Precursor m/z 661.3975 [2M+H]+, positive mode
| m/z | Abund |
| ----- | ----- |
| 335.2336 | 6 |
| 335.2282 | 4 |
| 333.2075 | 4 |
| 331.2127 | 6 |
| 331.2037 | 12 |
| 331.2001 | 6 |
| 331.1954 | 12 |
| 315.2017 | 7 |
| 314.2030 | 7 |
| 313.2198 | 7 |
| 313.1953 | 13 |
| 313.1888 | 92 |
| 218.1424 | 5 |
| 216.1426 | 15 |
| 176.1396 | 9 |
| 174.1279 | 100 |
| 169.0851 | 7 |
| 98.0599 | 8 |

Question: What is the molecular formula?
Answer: C19H26N2O3
Question: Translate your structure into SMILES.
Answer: O=C1CCCC(CC(=O)N2CCC(c3ccccc3CO)CC2)N1
Question: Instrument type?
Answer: Bruker timsTOF Pro 2
Question: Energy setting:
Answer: 40 eV
Question: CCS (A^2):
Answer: 261.6
